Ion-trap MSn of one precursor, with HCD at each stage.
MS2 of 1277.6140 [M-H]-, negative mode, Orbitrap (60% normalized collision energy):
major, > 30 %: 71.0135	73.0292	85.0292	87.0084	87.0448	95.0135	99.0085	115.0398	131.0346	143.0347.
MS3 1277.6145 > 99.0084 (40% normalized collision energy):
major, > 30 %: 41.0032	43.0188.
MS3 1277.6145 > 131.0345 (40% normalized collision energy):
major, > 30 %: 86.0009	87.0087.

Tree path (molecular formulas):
C61H97O28- -(C57H94O25)-> C4H3O3-
C61H97O28- -(C56H90O24)-> C5H7O4-
1. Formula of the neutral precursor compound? C61H98O28
2. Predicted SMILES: CC(=O)OC1CC2(C)C3(C)CCC4C(C)(C)C(OC5OC(C(=O)O)C(O)C(OC6OC(CO)C(O)C(O)C6OC6OC(C)C(O)C(O)C6OC6OCC(O)(CO)C6O)C5OC5OC(CO)C(O)C(O)C5O)CCC4(C)C3CCC23OCC12CCC(C)(C)CC23
